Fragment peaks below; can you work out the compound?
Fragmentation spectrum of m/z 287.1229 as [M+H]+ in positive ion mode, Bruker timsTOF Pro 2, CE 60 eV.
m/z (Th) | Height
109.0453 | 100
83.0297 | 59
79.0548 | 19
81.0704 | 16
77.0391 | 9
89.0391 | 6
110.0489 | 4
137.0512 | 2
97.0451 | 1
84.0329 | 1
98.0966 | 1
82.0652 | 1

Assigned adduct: [M+H]+. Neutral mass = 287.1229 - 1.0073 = 286.1156 Da.
Taking C13H19FN2O2S from the 30 candidates at 10 ppm (+1.7 ppm error, RDBE 5).
Identify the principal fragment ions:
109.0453 C7H6F+, loss of C6H14N2O2S; fluorobenzyl
89.0391 C7H5+, loss of C6H15FN2O2S
81.0704 C6H9+, loss of C7H11FN2O2S
77.0391 C6H5+, loss of C7H15FN2O2S; phenyl
Annotation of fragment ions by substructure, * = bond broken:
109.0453 *c1cc(C)ccc1F
89.0391 *c1ccc(C)cc1*
81.0704 *CC1CCCC1*
Assigned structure C1CC(CN)C(NS(=O)(=O)c2cc(C)ccc2F)C1; molecular formula C13H19FN2O2S.
